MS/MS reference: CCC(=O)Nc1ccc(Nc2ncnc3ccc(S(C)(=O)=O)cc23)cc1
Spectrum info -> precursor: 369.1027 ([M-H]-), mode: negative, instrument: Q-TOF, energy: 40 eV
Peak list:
MAJOR, over 30%: 234.091 / 246.104. MODERATE, 5 to 30%: 233.084 [C14H9N4-] / 261.078 [C15H9N4O-] / 289.109 [C17H13N4O-] / 290.116 [C17H14N4O-] / 312.069 / 369.102 [C18H17N4O3S-]. MINOR, up to 5%: 219.080.
Collision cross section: 195.3
